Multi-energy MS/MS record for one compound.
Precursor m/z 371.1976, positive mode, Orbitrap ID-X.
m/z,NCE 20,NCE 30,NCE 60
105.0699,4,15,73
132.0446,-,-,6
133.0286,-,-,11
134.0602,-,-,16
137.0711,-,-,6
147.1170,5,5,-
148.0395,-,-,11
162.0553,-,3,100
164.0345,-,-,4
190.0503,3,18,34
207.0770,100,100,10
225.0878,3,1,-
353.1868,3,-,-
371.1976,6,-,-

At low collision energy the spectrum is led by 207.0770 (C10H11N2O3+); at high energy, 162.0553 (C9H8NO2+) takes over.
Question: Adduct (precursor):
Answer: [M+H]+
Question: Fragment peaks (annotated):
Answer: 207.0770 C10H11N2O3+; 190.0503 C10H8NO3+; 162.0553 C9H8NO2+; 148.0395 C8H6NO2+; 134.0602 C8H8NO+; 133.0286 C8H5O2+; 105.0699 C8H9+
Question: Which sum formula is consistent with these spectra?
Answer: C21H26N2O4
Question: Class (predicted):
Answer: Benzoxazinones
Question: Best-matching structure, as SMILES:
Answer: c12c(C(O)CNC(C)(C)Cc3ccccc3C)ccc(O)c1NC(=O)CO2
